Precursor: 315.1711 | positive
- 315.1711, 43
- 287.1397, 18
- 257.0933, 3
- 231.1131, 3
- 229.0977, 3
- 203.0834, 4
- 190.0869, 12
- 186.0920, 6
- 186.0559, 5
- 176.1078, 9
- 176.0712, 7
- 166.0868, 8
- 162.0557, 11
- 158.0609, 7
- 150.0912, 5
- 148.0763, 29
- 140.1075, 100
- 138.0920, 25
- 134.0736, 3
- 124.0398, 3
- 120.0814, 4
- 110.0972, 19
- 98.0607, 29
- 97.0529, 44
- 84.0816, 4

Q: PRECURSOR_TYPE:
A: [M+H]+
Q: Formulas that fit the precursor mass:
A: C18H22N2O3 (+2.5 ppm), C16H19FN6 (-5.4 ppm), C18H25ClF2 (+8.1 ppm); 35 CHNOPSFCl formulas within 10 ppm
Q: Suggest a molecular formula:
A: C18H22N2O3
Q: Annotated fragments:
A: 148.0763 C9H10NO+; 140.1075 C8H14NO+; 138.0920 C8H12NO+; 98.0607 C5H8NO+; 97.0529 C5H7NO+
Q: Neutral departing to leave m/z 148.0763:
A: C9H13NO2
Q: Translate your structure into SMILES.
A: c1(CC(C)C)nc(C)c(C(=O)Nc2ccc3c(c2)CCCO3)o1
Q: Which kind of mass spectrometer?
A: Bruker timsTOF Pro 2
Q: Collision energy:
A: 40 eV
Q: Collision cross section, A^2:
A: 184.8
